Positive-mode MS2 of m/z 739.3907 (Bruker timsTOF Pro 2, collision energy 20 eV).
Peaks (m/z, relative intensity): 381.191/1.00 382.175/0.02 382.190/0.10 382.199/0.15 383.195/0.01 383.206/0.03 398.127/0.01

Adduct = [2M+Na]+
Formula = C19H26N4O3
Fragments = 381.191 C19H26N4NaO3+
